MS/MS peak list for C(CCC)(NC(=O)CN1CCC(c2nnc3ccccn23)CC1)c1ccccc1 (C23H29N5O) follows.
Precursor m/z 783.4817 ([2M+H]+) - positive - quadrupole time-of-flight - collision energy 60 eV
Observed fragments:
91.0548:9[C7H7+] 96.0811:14[C6H10N+] 133.1023:2[C10H13+] 215.1299:100[C12H15N4+] 260.1511:82[C13H18N5O+] 392.2452:68[C23H30N5O+]
Collision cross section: 277.6
